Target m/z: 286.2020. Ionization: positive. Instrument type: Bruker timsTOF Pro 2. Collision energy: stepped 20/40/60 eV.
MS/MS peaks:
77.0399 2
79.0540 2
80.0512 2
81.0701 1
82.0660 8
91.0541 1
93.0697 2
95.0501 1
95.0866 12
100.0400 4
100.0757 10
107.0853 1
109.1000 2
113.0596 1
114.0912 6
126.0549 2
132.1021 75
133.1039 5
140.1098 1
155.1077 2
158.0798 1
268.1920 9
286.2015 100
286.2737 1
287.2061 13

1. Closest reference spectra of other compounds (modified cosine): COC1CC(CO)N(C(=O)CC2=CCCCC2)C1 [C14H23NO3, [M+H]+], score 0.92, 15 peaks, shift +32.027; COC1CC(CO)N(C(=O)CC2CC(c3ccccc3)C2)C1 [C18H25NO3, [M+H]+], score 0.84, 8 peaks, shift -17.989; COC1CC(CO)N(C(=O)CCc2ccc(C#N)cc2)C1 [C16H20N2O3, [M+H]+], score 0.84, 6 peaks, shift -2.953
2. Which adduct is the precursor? [M+H]+
3. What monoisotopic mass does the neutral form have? 285.1940
4. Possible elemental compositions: C15H27NO4 (+2.5 ppm), C16H28FNS (+7.3 ppm), C15H28ClN3 (-8.6 ppm); 6 CHNOPSFCl formulas within 10 ppm
5. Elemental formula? C15H27NO4
6. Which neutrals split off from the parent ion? H2O (water) to 268.1920
7. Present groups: amide; alcohol; methoxy; pyrrolidine
8. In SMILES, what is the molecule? CCC1CC(CC(=O)N2CC(OC)CC2CO)CCO1
